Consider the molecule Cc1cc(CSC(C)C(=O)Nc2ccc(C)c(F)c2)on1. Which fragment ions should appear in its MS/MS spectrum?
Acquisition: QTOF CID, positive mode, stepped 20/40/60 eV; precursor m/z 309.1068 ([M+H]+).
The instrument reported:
mz_values <- c(184.0435, 158.0449, 156.0484, 152.0874, 137.0638, 128.0533, 128.0169, 126.0718, 115.0216, 111.0481, 96.0445, 87.0263, 82.0651, 68.0495)
intensity_values <- c(20, 6, 97, 8, 4, 13, 15, 14, 12, 6, 100, 20, 26, 5)
label <- c("C8H10NO2S+", NA, NA, "C9H11FN+", NA, "C6H10NS+", "C5H6NOS+", "C7H9FN+", NA, NA, "C5H6NO+", "C4H7S+", NA, "C4H6N+")
